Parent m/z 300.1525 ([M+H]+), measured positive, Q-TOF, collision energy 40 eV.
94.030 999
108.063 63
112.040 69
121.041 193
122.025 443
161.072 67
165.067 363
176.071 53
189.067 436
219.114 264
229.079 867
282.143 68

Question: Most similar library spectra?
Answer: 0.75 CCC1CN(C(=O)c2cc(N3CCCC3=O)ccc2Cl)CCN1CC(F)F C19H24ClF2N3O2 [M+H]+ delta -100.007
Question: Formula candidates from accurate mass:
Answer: C9H17N9O3 (-0.7 ppm), C14H19F2N3O2 (+2.3 ppm), C8H22ClN7O3 (-6.8 ppm), C13H21N3O5 (-9.7 ppm); 24 CHNOPSFCl formulas within 10 ppm
Question: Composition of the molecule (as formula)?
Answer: C14H19F2N3O2
Question: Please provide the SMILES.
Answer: FC(F)CN1CCN(C(=O)c2cccc(=O)[nH]2)CC1CC
